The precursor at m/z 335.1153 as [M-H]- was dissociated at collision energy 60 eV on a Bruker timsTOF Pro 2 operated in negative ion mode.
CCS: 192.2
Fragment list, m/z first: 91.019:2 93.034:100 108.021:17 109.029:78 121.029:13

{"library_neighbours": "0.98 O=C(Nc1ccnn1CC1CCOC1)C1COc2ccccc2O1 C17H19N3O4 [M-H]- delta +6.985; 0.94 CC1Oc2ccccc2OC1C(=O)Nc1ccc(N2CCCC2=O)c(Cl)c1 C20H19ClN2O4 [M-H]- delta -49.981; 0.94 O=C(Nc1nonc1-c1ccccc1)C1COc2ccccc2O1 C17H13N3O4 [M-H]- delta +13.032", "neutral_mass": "336.1222", "candidate_formulas": "C18H16N4O3 (+1.0 ppm), C14H21FO8 (+1.6 ppm), C15H17FN4O4 (-2.4 ppm); 69 CHNOPSFCl formulas within 10 ppm", "formula": "C18H16N4O3", "smiles": "O=C(Nc1ccnn1Cc1ccccn1)C1COc2ccccc2O1"}
